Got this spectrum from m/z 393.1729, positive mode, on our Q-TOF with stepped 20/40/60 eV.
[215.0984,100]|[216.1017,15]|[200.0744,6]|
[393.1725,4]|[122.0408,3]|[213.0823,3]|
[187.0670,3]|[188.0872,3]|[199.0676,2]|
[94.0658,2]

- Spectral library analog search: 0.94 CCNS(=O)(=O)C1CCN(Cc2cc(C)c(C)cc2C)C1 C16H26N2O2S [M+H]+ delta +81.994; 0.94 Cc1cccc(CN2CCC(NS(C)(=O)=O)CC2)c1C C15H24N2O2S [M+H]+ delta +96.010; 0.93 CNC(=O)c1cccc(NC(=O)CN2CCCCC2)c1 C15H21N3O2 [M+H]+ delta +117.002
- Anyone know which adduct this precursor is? [M+H]+
- Proposed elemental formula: C22H21FN4O2
- Which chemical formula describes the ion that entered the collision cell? C22H22FN4O2+
- Index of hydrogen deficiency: 14
- Molecular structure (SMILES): CC(=O)Nc1cccc(C(=O)NC2CCCc3c2cnn3-c2ccccc2F)c1
- So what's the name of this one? 3-acetamido-N-[1-(2-fluorophenyl)-4,5,6,7-tetrahydro-1H-indazol-4-yl]benzamide
